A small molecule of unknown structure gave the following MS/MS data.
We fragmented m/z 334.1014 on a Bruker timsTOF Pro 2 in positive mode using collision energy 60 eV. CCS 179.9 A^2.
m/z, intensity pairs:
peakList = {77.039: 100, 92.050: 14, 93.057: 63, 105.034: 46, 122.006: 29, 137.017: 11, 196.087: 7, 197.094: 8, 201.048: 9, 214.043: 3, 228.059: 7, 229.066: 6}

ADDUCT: [M+H]+
NEUTRAL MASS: 333.0936
PRECURSOR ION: C19H16N3OS+
FRAGMENTS: 201.048 C11H9N2S+, 105.034 C7H5O+, 93.057 C6H7N+, 92.050 C6H6N+, 77.039 C6H5+
DIAGNOSTIC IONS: 105.034 = benzoyl; 77.039 = phenyl
FORMULA: C19H15N3OS
RDBE: 14
GROUPS: amide, benzene ring, pyridine, thiophene, imidazole
SMILES: Cc1ccc2nc(-c3cccs3)c(NC(=O)c3ccccc3)n2c1
